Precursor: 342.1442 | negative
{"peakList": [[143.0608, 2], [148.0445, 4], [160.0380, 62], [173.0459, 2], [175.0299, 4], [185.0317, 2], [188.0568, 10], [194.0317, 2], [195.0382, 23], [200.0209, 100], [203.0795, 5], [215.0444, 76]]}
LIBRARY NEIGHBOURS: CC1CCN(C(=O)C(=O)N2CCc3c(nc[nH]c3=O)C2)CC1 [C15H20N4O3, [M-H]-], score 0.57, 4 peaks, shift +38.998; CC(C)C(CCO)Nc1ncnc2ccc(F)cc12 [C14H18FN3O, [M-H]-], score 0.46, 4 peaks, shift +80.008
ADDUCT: [M-H]-
FORMULA: C16H20F3N3O2
FRAGMENTS: 215.0444 C9H6F3N2O-; 203.0795 C9H10F3N2-; 188.0568 C8H7F3N2-; 160.0380 C7H5F3N-
RDBE: 7
SMILES: O=C1CCCCC(C(=O)Nc2cc(C(F)(F)F)ccc2N(C)C)N1
INSTRUMENT: Bruker timsTOF Pro 2
COLLISION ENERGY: 60 eV
CCS: 180.6
